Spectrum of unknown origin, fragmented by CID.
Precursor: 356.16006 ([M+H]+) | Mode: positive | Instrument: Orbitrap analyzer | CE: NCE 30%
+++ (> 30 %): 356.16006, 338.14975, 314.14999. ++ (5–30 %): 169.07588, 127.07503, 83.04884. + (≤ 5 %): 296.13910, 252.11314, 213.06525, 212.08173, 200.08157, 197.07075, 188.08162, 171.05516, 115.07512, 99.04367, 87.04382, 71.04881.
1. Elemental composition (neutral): C19H21N3O4
2. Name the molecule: N-(4-{1,4-DIOXA-8-AZASPIRO[4.5]DECANE-8-CARBONYL}QUINOLIN-8-YL)ACETAMIDE
3. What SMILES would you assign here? CC(=O)Nc1cccc2c(C(=O)N3CCC4(CC3)OCCO4)ccnc12
